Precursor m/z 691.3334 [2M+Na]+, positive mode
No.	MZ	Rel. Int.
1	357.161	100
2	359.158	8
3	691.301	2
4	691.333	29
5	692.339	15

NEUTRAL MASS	334.1715
FORMULA	C18H26N2O2S
INSTRUMENT	Bruker timsTOF Pro 2
COLLISION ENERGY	20 eV
CCS	252.1
